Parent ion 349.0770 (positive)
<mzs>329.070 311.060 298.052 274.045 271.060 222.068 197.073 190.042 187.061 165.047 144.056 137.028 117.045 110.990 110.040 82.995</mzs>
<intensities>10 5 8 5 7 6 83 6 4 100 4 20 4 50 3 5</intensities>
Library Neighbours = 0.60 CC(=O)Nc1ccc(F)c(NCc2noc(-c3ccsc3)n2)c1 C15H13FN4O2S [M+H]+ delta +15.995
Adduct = [M+H]+
Formula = C15H13FN4O3S
Smiles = COC(=O)Nc1cc(NCc2noc(-c3ccsc3)n2)ccc1F
Instrument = Bruker timsTOF Pro 2
Collision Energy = 20/40/60 eV combined
Ccs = 171.1
